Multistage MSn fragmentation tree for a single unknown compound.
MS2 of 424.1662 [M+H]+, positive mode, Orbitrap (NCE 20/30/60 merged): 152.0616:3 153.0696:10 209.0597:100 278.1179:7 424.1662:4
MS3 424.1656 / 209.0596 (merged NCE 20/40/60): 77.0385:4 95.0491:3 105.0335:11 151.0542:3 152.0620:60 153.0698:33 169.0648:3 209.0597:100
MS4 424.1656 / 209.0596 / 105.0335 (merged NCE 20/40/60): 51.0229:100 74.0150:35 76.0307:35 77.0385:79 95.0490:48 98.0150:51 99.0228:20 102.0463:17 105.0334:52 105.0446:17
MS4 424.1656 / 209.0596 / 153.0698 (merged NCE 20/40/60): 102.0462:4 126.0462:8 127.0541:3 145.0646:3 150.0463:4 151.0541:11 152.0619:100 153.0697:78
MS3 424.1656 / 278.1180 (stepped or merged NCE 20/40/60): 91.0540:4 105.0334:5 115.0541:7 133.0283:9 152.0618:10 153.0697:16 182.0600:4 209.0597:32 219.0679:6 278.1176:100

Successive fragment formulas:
C26H22N3O3+, minus C12H13N3O gives C14H9O2+, minus C7H4O gives C7H5O+
C26H22N3O3+, minus C12H13N3O gives C14H9O2+, minus C2O2 gives C12H9+
C26H22N3O3+, minus C8H6N2O gives C18H16NO2+
- Which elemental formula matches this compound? C26H21N3O3
- Structure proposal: O=C(c1ccccc1)c1ccccc1C(=O)N1CCC(Oc2cnc3ccccc3n2)C1
